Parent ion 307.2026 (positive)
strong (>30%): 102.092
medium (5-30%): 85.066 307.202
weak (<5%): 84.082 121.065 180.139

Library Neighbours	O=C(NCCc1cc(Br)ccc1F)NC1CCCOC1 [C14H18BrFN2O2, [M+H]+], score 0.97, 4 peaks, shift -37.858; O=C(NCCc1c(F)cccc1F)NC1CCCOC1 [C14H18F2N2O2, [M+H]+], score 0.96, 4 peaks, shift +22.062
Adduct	[M+H]+
Formula	C17H26N2O3
Fragments	102.092 C5H12NO+; 85.066 C5H9O+
Name	1-[4-(4-methoxyphenyl)butan-2-yl]-3-[(oxolan-2-yl)methyl]urea
Smiles	COc1ccc(CCC(C)NC(=O)NCC2CCCO2)cc1
Instrument	Bruker timsTOF Pro 2
Collision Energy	20 eV
Ccs	169.6
